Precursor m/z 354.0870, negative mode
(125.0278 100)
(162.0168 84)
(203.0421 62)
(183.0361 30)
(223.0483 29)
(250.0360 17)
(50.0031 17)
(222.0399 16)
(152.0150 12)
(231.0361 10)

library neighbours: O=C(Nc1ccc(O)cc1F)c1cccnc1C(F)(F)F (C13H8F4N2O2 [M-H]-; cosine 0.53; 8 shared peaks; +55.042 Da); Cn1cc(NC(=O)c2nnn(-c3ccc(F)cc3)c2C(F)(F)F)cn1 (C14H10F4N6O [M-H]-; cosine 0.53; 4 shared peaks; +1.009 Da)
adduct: [M-H]-
candidate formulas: C16H13F4N3O2 (-0.3 ppm), C14H18N3O6P (+2.7 ppm), C10H19Cl2F4N5 (-3.1 ppm), C11H22ClF3NO4P (+4.4 ppm), C9H19F2NO11 (+4.7 ppm); 52 CHNOPSFCl formulas within 5 ppm
formula: C16H13F4N3O2
groups: amide, primary amine, benzene ring, pyridine, trifluoromethyl, aryl fluoride
smiles: NC1(C(=O)Nc2ccc(Oc3ccc(C(F)(F)F)cn3)c(F)c2)CC1
instrument: Orbitrap ID-X
collision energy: NCE 60
